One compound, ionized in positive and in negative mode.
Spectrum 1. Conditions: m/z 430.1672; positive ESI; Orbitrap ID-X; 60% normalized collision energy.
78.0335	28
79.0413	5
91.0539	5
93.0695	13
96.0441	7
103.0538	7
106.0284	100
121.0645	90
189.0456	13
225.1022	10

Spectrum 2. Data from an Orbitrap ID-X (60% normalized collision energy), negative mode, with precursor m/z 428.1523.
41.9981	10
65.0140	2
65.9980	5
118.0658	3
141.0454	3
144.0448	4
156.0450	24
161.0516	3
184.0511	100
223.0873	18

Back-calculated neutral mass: 429.1599 from 430.1672 as [M+H]+; 429.1596 from 428.1523 as [M-H]-.
FORMULA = C24H20FN5O2
FRAGMENTS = from the [M+H]+ precursor, 225.1022 C14H13N2O+; 189.0456 C10H6FN2O+; 106.0284 C6H4NO+; 103.0538 C8H7+; 78.0335 C5H4N+
SMILES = CC(NC(=O)c1cn[nH]c1-c1ccccc1F)c1ccc(NC(=O)c2ccncc2)cc1
